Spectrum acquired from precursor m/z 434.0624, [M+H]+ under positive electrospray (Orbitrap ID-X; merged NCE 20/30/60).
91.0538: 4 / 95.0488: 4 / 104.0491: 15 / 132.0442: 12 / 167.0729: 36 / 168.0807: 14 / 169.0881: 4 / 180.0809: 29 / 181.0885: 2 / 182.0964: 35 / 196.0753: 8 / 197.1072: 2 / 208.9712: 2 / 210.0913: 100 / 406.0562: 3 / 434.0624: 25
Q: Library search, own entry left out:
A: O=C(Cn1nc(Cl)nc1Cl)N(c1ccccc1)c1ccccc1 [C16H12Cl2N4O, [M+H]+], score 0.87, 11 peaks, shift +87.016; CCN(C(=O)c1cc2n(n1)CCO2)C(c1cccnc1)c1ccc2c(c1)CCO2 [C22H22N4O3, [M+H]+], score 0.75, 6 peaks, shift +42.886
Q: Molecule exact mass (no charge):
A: 433.0538
Q: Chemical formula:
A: C21H16BrN5O
Q: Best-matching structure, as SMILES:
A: O=C(Cn1nnnc1-c1ccc(Br)cc1)N(c1ccccc1)c1ccccc1
